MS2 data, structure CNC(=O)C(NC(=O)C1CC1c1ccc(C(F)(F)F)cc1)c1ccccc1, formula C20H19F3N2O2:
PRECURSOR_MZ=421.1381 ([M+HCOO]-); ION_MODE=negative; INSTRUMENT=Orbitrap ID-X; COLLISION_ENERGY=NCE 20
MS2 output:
44.998,6.0 159.042,3.3[C8H6F3-] 318.110,39.9 375.132,100.0[C20H18F3N2O2-]
